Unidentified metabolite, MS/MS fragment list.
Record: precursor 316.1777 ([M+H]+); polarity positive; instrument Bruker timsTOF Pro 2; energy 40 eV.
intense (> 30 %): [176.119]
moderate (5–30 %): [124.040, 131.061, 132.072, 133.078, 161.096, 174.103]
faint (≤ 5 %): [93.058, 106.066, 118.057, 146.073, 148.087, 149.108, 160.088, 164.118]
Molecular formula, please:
C16H21N5O2
Predicted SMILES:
C1CCC(c2ccc(N(C)C)nn2)N1C(=O)c1nc(C)oc1C
